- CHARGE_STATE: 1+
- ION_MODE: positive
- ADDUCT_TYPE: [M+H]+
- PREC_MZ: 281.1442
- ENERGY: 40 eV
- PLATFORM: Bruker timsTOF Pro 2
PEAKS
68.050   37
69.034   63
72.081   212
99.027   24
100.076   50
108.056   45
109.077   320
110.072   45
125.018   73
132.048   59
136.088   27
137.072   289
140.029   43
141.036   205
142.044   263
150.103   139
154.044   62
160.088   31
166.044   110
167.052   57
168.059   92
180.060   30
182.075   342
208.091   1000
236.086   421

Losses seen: C2H7N (dimethylamine or ethylamine) to 236.086. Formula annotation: C13H20N4OS. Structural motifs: amide, thioether. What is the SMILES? CCNC(=O)C(C)Sc1nnc(C2CC2)n1C1CC1.
